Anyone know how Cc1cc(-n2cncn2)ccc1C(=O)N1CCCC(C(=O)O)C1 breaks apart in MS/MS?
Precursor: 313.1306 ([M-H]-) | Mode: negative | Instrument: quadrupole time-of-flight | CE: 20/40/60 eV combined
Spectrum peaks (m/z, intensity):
>30%: 158.072 [C9H8N3-], 269.142 [C15H17N4O-], 313.131 [C16H17N4O3-]. 5-30%: 68.026 [C2H2N3-], 130.054, 131.061, 157.065 [C11H9O-].
CCS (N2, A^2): 178.5
